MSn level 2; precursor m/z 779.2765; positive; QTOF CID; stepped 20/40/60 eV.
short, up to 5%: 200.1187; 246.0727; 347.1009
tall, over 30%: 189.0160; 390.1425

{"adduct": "[2M+H]+", "formula": "C20H18F3N3O2", "fragments": "390.1425 C20H19F3N3O2+; 189.0160 C8H4F3O2+", "groups": "amide; aniline nitrogen; nitrile; benzene ring; trifluoromethyl", "smiles": "N#Cc1ccccc1N1CCCN(C(=O)c2ccc(OC(F)(F)F)cc2)CC1", "name": "2-{4-[4-(trifluoromethoxy)benzoyl]-1,4-diazepan-1-yl}benzonitrile"}
